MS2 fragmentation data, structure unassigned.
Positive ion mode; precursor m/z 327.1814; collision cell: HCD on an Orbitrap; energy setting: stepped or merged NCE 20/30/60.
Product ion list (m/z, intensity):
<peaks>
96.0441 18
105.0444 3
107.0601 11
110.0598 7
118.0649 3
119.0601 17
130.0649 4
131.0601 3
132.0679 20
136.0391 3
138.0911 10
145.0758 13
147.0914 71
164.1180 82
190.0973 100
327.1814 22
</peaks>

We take [M+H]+, so the intact neutral weighs 327.1814 - 1.0073 = 326.1741 Da.
17 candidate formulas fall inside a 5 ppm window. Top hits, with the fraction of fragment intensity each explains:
C18H22N4O2 -0.5 ppm, 100%
C13H23ClN8 +2.2 ppm, 90%
C11H22N10S -2.6 ppm, 63%
C15H23FN4O3 -4.0 ppm, 100%
C11H19FN10O +4.3 ppm, 99%
Result: C18H22N4O2 (-0.5 ppm, RDBE 10). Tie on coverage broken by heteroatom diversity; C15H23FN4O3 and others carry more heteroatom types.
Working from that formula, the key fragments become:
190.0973 C10H12N3O+, loss of C8H11NO
164.1180 C9H14N3+, loss of C9H9NO2
147.0914 C9H11N2+, loss of C9H12N2O2
145.0758 C9H9N2+, loss of C9H14N2O2
138.0911 C8H12NO+, loss of C10H11N3O
132.0679 C8H8N2+, loss of C10H15N2O2
119.0601 C7H7N2+, loss of C11H16N2O2
107.0601 C6H7N2+, loss of C12H16N2O2
96.0441 C5H6NO+, loss of C13H17N3O
Fragment-to-structure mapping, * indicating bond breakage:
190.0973 *C(=O)NC1CCN(c2ccccn2)C1
164.1180 *NC1CCN(c2ccccn2)C1
147.0914 *C1CCN(c2ccccn2)C1
145.0758 *C1CCN(c2ccccn2)C1
This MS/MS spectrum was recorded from C1CC(NC(=O)Nc2cccc(OCC)c2)CN1c1ccccn1, which has the formula C18H22N4O2.
